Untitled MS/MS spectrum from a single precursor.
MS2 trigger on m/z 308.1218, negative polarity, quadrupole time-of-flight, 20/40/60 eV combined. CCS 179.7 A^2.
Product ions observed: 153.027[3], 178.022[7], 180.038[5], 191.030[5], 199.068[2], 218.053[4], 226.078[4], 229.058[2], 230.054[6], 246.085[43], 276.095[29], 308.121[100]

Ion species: [M-H]-
Based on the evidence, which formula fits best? C15H17F2N3O2
What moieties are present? methoxy, aniline nitrogen, benzene ring, pyrimidine, aryl fluoride
Candidate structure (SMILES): COC1(CNc2ncnc3cc(F)c(F)cc23)CCOCC1
